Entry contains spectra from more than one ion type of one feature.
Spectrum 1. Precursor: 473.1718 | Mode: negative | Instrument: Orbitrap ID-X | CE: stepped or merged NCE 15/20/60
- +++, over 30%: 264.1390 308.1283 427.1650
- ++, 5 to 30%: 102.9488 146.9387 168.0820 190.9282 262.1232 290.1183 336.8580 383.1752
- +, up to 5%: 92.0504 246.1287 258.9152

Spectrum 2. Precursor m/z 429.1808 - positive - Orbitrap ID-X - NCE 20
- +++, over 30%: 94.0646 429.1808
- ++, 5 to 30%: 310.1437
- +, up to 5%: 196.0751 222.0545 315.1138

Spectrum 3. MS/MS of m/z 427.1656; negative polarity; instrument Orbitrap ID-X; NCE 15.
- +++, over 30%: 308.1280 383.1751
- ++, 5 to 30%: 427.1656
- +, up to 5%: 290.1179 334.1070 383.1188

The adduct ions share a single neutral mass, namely 428.1736 from 473.1718 as [M+HCOO]-, 428.1735 from 429.1808 as [M+H]+, 428.1729 from 427.1656 as [M-H]-.
Formula	C26H24N2O4
Fragments	from the [M-H]- precursor, 383.1751 C25H23N2O2-; 334.1070 C20H16NO4-; 308.1280 C19H18NO3-; 290.1179 C19H16NO2-
Class	Organooxygen compounds / Carbonyl compounds
Smiles	O=C(Nc1ccccc1)Nc1ccc(-c2ccc(C(=O)C3CCCC3C(=O)O)cc2)cc1
